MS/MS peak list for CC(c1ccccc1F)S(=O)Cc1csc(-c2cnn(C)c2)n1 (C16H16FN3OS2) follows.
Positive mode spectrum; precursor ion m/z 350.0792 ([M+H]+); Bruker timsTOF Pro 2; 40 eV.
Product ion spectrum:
70.996 (5)
77.040 (5)
103.055 (33)
108.056 (11)
123.061 (78)
178.044 (68)
179.052 (100)
194.029 (3)
228.027 (4)
